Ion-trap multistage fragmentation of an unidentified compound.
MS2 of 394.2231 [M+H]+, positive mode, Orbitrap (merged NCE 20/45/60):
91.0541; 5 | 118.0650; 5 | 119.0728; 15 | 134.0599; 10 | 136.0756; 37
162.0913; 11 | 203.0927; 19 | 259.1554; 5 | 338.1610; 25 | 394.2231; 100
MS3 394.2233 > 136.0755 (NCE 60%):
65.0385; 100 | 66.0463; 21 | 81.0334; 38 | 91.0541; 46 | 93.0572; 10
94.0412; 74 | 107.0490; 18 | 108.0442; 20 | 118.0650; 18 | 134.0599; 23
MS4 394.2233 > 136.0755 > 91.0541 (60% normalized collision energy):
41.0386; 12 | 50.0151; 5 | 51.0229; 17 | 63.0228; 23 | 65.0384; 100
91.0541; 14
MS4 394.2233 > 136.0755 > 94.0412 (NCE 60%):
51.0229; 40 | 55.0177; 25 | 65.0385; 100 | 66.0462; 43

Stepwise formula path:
C22H28N5O2+ -(C14H18N4O)-> C8H10NO+ -(CH3NO)-> C7H7+
C22H28N5O2+ -(C14H18N4O)-> C8H10NO+ -(C2H4N)-> C6H6O+
FORMULA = C22H27N5O2
SMILES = CCC(C)n1ncn(-c2ccc(N3CCN(c4ccc(O)cc4)CC3)cc2)c1=O
